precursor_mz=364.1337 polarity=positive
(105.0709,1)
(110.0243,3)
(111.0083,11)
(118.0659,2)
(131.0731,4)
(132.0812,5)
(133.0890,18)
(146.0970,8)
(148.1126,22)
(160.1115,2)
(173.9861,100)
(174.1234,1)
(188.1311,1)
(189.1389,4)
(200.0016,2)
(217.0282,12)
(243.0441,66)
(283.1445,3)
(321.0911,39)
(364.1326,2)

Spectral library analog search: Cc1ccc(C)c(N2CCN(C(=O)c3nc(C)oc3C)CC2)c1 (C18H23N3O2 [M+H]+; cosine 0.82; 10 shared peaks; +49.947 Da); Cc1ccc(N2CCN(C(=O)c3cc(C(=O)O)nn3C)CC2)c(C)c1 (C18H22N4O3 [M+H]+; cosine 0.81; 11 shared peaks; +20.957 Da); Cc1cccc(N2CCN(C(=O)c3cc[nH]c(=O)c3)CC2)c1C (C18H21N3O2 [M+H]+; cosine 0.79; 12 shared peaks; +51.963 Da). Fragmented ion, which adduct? [M+H]+. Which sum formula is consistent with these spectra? C17H21N3O4S. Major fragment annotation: 321.0911 C15H17N2O4S+; 189.1389 C12H17N2+; 173.9861 C5H4NO4S+; 148.1126 C10H14N+; 146.0970 C10H12N+; 133.0890 C9H11N+; 132.0812 C9H10N+; 131.0731 C9H9N+. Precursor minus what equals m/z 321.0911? C2H5N. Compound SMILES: Cc1cccc(N2CCN(C(=O)c3ccc(S(N)(=O)=O)o3)CC2)c1C. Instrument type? Bruker timsTOF Pro 2. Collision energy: 40 eV. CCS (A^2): 190.1.
